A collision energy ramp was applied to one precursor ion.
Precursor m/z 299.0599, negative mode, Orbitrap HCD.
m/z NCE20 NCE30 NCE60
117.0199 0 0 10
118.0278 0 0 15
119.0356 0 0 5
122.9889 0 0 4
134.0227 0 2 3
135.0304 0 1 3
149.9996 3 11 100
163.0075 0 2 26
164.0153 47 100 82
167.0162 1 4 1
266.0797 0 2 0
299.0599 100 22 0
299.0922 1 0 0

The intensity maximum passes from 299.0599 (C14H11N4O2S-) at low energy to 149.9996 (C5H2N4S-) at high energy.
1. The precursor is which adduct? [M-H]-
2. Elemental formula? C14H12N4O2S
3. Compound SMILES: COc1ccc(C(=O)CSc2ncnc3nc[nH]c23)cc1
4. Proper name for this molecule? 1-(4-methoxyphenyl)-2-(7H-purin-6-ylsulfanyl)ethanone
